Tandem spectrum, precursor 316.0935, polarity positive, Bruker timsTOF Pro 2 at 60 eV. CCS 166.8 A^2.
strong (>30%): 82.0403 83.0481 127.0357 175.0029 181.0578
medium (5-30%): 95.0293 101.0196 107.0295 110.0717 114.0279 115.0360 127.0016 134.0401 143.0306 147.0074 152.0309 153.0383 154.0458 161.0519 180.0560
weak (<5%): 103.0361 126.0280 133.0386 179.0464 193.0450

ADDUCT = [M+H]+
FORMULA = C13H15F2N3O2S
NAME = 2,4-difluoro-5-methyl-N-[1-(propan-2-yl)-1H-pyrazol-3-yl]benzene-1-sulfonamide
SMILES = Cc1cc(S(=O)(=O)Nc2ccn(C(C)C)n2)c(F)cc1F
